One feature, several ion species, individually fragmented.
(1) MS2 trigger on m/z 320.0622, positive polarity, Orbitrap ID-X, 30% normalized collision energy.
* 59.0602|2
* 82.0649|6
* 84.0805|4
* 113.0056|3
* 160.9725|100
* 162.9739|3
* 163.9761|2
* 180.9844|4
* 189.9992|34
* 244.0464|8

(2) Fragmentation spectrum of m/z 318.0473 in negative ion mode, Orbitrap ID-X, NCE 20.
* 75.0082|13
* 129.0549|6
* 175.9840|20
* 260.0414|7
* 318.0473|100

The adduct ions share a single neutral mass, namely 319.0549 from 320.0622 as [M+H]+; 319.0546 from 318.0473 as [M-H]-.
1. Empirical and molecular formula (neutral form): C12H17NO5S2
2. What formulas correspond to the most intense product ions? from the [M+H]+ precursor, 244.0464 C10H14NO2S2+; 189.9992 C6H8NO2S2+; 160.9725 C5H5O2S2+; 84.0805 C5H10N+; 82.0649 C5H8N+
3. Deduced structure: O=C(O)COC1CCN(S(=O)(=O)c2sccc2C)CC1
